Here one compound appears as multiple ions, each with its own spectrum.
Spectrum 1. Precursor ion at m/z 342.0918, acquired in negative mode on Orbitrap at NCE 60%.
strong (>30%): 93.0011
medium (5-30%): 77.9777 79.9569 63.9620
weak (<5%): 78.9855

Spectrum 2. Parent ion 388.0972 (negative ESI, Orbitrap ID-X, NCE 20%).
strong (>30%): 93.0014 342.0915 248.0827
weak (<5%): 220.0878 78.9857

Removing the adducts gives 343.0991 from 342.0918 as [M-H]-, 343.0990 from 388.0972 as [M+HCOO]-.
1. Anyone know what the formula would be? C17H17N3O3S
2. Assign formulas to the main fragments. from the [M-H]- precursor, 93.0011 C2H5O2S-; 79.9569 O3S-; 78.9855 CH3O2S-; 77.9777 CH2O2S-; 63.9620 O2S-
3. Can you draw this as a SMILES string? O=S(C)(=O)CC(=O)NCc1ccc(-n2cnc3ccccc32)cc1
